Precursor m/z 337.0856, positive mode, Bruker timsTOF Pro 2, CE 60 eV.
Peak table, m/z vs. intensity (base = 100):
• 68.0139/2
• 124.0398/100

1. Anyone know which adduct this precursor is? [M+H]+
2. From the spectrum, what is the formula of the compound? C15H16N2O5S
3. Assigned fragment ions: 124.0398 C6H6NO2+
4. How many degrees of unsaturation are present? 9
5. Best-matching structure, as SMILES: CCc1ocnc1C(=O)N1CCOc2ccc(S(C)(=O)=O)cc21
